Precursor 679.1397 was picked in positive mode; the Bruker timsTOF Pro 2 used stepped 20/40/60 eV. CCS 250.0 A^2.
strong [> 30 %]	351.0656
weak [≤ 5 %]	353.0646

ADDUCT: [2M+Na]+
FORMULA: C13H17ClN4O2S
RDBE: 7
